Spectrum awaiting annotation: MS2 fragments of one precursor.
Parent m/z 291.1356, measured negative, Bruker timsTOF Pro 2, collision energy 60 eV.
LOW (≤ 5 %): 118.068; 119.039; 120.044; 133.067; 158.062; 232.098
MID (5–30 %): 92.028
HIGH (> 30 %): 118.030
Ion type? [M-H]-. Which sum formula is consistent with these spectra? C15H20N2O4. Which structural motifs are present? amide, nitro, benzene ring. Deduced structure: CCC(NC(=O)C1CCOCC1)c1cccc([N+](=O)[O-])c1.
